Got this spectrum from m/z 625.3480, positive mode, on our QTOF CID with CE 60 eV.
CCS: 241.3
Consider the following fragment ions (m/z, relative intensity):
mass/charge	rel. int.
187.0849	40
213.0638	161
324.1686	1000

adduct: [2M+Na]+
formula: C17H23N3O2
smiles: CC(=O)Nc1cccc(CNC(=O)NCC2CC=CCC2)c1
